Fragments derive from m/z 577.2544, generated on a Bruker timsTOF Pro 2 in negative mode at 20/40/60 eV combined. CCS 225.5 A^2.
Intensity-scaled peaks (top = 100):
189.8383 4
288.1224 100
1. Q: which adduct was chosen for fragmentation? [2M-H]-
2. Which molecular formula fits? C16H19NO4
3. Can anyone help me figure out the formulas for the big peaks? 288.1224 C16H18NO4-
